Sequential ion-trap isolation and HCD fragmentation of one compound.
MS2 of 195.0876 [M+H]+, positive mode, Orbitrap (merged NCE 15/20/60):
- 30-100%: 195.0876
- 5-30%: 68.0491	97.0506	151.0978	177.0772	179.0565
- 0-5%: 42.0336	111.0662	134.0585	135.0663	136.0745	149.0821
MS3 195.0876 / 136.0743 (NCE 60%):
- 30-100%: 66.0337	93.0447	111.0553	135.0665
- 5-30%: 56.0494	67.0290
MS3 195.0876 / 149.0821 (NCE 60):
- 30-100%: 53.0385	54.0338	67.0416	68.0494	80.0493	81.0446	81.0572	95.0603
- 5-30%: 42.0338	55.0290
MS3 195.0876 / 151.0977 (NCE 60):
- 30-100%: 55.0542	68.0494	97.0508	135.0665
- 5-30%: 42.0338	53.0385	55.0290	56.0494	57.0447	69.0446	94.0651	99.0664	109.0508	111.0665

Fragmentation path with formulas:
C8H11N4O2+, minus C2H3O2 gives C6H8N4+
C8H11N4O2+, minus CH2O2 gives C7H9N4+
C8H11N4O2+, minus CO2 gives C7H11N4+
Formula: C8H10N4O2
Smiles: CC1=C(C(=O)O)Cn2ncnc2N1C
